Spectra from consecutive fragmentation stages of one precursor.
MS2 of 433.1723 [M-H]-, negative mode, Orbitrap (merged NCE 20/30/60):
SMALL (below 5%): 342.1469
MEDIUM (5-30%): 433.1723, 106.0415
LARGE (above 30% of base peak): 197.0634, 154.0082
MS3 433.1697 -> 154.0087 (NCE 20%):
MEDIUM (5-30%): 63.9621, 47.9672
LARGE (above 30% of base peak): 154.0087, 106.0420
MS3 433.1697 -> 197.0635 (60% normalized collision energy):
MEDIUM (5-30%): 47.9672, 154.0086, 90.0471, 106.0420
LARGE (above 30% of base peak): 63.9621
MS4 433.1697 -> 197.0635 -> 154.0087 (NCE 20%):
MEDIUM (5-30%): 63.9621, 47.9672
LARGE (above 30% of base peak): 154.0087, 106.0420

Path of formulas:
C21H26FN4O3S- -(C11H13FN4O)-> C10H13O2S- -(C3H7)-> C7H6O2S-
Question: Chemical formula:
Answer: C21H27FN4O3S
Question: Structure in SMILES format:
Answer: CC(C)S(=O)(=O)c1ccc(CC(=O)NCC2CCN(c3ncc(F)cn3)CC2)cc1
